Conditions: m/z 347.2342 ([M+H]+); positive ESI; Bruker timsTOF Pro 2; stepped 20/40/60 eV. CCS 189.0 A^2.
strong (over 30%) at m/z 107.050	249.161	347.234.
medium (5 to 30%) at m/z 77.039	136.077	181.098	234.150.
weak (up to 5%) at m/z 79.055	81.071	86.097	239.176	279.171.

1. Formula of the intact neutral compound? C20H30N2O3
2. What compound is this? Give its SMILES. CC(NC(=O)CN(Cc1cccc(O)c1)C1CCC(O)CC1)C1CC1
